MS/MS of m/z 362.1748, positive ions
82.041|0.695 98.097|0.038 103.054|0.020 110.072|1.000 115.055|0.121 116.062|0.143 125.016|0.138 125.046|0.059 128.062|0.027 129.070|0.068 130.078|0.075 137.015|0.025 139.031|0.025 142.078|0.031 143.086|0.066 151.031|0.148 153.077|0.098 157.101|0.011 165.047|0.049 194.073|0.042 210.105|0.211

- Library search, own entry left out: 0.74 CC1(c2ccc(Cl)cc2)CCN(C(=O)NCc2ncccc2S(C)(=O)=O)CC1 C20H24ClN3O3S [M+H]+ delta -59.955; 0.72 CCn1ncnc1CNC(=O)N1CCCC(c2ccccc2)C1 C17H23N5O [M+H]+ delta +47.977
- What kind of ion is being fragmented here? [M+H]+
- State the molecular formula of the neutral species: C18H24ClN5O
- Precursor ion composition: C18H25ClN5O+
- Annotated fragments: 210.105 C12H17ClN+, 110.072 C5H8N3+, 82.041 C3H4N3+
- Functional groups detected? urea, benzene ring, piperidine, aryl chloride
- Structure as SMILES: CCn1ncnc1CNC(=O)N1CCC(C)(c2cccc(Cl)c2)CC1
- Instrument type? Bruker timsTOF Pro 2
- Energy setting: 60 eV
- CCS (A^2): 186.1
